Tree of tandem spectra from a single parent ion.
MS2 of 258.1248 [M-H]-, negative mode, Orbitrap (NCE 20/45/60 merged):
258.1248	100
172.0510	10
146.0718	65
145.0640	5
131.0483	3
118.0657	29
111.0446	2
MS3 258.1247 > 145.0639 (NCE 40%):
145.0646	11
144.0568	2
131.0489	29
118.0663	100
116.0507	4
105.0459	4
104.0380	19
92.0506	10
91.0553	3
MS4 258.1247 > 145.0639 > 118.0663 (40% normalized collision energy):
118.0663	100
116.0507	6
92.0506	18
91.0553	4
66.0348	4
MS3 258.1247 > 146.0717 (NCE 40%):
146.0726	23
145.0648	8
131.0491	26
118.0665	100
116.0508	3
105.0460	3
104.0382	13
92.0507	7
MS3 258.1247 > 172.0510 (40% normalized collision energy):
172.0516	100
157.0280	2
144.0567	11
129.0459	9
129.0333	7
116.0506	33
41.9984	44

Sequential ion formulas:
C14H16N3O2- -(C6H9O2)-> C8H7N3-
C14H16N3O2- -(C6H8O2)-> C8H8N3-
C14H16N3O2- -(C5H10O)-> C9H6N3O-
Q: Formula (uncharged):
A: C14H17N3O2
Q: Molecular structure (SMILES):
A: c1cc2c(C)[nH]nc2cc1NC(=O)C1CCOCC1
Q: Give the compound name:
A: N-(3-methyl-1H-indazol-6-yl)oxane-4-carboxamide
